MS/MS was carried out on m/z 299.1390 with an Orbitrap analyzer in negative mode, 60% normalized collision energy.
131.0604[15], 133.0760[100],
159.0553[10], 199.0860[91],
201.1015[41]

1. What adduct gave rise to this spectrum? [M-H]-
2. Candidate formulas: C15H22F2N2S (-3.0 ppm), C11H25ClN2O5 (+3.6 ppm), C17H20N2O3 (-3.7 ppm); 16 CHNOPSFCl formulas within 5 ppm
3. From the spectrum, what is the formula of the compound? C17H20N2O3
4. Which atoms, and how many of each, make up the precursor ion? C17H19N2O3-
5. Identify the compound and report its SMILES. O=C(Nc1ccc2c(c1)N(C(=O)C1CCCO1)CC2)C1CC1
